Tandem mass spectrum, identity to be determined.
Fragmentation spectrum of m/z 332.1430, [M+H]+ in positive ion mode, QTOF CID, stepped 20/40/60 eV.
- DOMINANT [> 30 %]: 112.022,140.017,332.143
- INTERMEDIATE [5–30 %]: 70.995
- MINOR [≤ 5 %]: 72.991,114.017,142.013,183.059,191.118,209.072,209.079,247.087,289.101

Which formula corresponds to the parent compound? C17H21N3O2S
Annotation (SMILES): COc1ccccc1N1CCN(C(=O)c2sc(C)nc2C)CC1
Identified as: 1-(2,4-dimethyl-1,3-thiazole-5-carbonyl)-4-(2-methoxyphenyl)piperazine
